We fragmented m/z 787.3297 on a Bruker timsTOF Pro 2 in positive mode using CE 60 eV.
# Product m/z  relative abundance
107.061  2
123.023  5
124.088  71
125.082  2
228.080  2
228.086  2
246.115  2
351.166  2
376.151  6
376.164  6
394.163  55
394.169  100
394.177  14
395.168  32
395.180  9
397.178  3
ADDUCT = [2M+H]+
FORMULA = C21H20FN5O2
SMILES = O=C(Nc1cccc(CNC(=O)N2CCn3cncc3C2)c1)c1cccc(F)c1
